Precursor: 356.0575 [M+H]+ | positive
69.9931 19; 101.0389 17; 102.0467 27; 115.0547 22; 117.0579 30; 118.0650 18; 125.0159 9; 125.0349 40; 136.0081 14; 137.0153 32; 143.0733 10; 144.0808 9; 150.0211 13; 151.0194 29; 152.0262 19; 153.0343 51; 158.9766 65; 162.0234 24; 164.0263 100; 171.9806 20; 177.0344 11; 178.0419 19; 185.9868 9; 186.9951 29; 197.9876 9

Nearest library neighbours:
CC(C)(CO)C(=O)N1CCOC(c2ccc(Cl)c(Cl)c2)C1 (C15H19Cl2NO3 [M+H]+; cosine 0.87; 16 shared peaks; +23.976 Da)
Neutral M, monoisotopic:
355.0490
Which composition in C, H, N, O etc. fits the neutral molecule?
C15H15Cl2N3O3
Annotate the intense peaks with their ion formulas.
178.0419 C10H9ClN+, 164.0263 C9H7ClN+, 162.0234 C10H7Cl+, 158.9766 C7H5Cl2+, 152.0262 C8H7ClN+, 137.0153 C8H6Cl+, 125.0349 C5H5N2O2+, 102.0467 C8H6+
Going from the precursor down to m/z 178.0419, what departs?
C5H7ClN2O3
Equivalents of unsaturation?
9
Top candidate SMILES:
Cc1cc(NC(=O)N2CCOC(c3ccc(Cl)c(Cl)c3)C2)no1
MS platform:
Bruker timsTOF Pro 2
Energy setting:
60 eV
Collision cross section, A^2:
179.1
